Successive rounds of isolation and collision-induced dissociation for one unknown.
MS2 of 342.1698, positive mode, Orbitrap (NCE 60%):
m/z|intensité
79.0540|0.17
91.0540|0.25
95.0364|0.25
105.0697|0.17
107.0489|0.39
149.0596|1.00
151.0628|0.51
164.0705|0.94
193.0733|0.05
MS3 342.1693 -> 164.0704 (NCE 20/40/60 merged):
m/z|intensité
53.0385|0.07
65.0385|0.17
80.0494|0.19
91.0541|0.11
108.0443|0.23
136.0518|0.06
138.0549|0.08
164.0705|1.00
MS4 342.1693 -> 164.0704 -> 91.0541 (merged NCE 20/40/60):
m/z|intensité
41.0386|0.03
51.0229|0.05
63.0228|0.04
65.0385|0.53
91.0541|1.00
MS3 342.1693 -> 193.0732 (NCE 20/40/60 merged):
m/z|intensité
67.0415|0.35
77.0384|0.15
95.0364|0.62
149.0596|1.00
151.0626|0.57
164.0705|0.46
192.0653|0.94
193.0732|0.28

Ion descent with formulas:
C20H24NO4+ -(C11H14O2)-> C9H10NO2+ -(C2H3NO2)-> C7H7+
C20H24NO4+ -(C10H13O)-> C10H11NO3+
{"adduct": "[M+H]+", "formula": "C20H23NO4", "smiles": "CCC(C)c1ccc(OCC(=O)Nc2ccc3c(c2)OCCO3)cc1"}
